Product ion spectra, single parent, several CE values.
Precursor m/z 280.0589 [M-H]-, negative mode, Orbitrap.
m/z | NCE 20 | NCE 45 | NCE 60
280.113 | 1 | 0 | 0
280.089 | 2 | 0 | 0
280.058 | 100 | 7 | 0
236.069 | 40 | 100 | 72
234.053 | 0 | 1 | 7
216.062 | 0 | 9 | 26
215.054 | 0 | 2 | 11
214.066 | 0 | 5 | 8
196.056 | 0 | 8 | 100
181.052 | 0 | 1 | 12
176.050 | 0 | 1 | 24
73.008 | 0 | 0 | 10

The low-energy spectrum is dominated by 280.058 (C14H9F3NO2-), the high-energy spectrum by 196.056 (C13H7FN-).
Fragments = 236.069 C13H9F3N-, 216.062 C13H8F2N-, 215.054 C13H7F2N-, 196.056 C13H7FN-, 176.050 C13H6N-
Formula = C14H10F3NO2
Smiles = O=C(O)c1ccc(Nc2ccc(C(F)(F)F)cc2)cc1
